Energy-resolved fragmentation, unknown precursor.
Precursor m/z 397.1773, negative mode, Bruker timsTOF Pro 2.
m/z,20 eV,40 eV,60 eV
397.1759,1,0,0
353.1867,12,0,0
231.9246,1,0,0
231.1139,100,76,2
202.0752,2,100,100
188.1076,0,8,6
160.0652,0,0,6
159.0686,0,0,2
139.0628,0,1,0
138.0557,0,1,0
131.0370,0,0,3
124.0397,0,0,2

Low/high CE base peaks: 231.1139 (C13H15N2O2-) / 202.0752 (C11H10N2O2-).
1. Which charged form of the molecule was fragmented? [M-H]-
2. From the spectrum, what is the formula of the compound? C22H26N2O5
3. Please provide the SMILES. CCC1(c2ccc(NC(=O)C3(C(=O)O)CC4(CCC4)C3)cc2)CCC(=O)NC1=O
